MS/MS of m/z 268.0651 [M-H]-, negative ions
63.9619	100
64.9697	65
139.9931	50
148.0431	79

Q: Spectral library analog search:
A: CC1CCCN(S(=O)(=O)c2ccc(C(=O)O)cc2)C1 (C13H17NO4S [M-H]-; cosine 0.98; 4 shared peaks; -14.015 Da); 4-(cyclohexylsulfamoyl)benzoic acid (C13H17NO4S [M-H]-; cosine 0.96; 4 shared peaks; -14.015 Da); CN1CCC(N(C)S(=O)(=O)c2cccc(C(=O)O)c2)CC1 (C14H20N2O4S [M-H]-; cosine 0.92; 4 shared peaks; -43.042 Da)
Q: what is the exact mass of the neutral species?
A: 269.0722
Q: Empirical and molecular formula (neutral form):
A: C12H15NO4S
Q: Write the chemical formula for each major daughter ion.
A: 148.0431 C5H10NO2S-, 139.9931 C6H4O2S-, 64.9697 HO2S-, 63.9619 O2S-
Q: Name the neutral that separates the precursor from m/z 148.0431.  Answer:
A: C7H4O2
Q: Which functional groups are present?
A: carboxylic acid; sulfonamide; benzene ring; piperidine
Q: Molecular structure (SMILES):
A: O=C(O)c1ccc(S(=O)(=O)N2CCCCC2)cc1
Q: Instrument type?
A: Orbitrap ID-X
Q: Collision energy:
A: NCE 60%
